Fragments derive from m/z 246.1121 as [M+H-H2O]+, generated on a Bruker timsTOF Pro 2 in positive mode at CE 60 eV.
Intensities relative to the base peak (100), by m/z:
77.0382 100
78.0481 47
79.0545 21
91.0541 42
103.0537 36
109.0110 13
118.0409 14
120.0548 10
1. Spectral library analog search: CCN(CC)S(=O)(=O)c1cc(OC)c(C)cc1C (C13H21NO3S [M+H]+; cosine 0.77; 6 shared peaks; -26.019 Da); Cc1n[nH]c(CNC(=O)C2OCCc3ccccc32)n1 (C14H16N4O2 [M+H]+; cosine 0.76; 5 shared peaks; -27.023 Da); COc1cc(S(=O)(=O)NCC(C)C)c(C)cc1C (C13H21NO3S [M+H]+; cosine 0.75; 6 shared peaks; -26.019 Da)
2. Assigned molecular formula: C14H17NO4
3. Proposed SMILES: COc1ccc(CCNC(=O)C2CC2C(=O)O)cc1
